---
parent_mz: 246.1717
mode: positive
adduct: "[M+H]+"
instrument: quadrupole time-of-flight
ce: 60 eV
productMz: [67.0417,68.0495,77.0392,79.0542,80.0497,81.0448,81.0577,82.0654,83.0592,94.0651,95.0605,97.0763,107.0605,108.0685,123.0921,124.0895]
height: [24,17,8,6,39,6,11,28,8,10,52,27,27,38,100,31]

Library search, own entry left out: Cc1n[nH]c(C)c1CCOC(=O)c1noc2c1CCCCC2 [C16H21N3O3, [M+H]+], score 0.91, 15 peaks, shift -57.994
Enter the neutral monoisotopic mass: 245.1640
Formula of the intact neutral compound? C13H19N5
Which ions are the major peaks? 123.0921 C7H11N2+; 108.0685 C6H8N2+; 97.0763 C5H9N2+; 95.0605 C5H7N2+; 80.0497 C5H6N+
Sum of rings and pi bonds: 7
Assigned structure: CCc1nn(C)cc1CNc1nc(C)cnc1C
What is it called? N-[(3-ethyl-1-methyl-1H-pyrazol-4-yl)methyl]-3,6-dimethylpyrazin-2-amine
